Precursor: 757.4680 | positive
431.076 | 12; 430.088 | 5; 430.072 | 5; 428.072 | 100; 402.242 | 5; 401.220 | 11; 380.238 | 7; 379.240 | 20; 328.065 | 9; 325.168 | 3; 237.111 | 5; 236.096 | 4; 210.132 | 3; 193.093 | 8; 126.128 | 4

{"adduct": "[2M+H]+", "formula": "C24H30N2O2", "smiles": "CC1CC(CCNC(=O)N2Cc3ccccc3CC2c2ccccc2)CCO1", "instrument": "Bruker timsTOF Pro 2", "collision_energy": "40 eV", "ccs": "274.1"}
